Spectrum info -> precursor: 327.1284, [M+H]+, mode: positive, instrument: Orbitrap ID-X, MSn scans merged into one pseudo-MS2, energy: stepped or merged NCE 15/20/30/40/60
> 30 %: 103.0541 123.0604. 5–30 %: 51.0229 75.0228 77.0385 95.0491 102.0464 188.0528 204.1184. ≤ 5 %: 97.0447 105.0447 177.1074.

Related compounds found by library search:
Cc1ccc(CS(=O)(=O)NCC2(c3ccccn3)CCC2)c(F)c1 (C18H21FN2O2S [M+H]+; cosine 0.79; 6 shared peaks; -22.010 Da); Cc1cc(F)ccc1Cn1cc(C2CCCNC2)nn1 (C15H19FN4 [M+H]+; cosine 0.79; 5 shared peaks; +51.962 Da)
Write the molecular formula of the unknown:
C14H19FN4O2S
Enter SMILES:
Cc1cc(F)ccc1Cn1cc(C(C)(C)NS(C)(=O)=O)nn1
